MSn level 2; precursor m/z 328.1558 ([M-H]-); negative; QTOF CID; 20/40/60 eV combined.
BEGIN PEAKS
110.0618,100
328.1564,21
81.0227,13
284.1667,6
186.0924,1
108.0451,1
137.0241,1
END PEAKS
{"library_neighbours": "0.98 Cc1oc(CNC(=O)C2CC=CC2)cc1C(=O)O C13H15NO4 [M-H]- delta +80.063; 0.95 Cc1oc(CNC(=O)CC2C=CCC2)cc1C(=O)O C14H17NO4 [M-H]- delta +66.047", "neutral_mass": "329.1627", "formula": "C19H23NO4", "fragments": "284.1667 C18H22NO2-; 110.0618 C6H8NO-", "smiles": "CCC(C)C(C(=O)NCc1cc(C(=O)O)c(C)o1)c1ccccc1"}
